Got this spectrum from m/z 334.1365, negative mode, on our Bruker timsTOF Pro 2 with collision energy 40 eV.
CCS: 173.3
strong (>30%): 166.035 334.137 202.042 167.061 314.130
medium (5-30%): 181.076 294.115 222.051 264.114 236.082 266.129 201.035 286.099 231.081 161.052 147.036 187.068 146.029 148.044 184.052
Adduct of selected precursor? [M-H]-
Neutral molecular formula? C17H19F2N3O2
Identify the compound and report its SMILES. O=C(c1cccc2[nH]c(C(F)F)nc12)N(CC1CCOC1)C1CC1
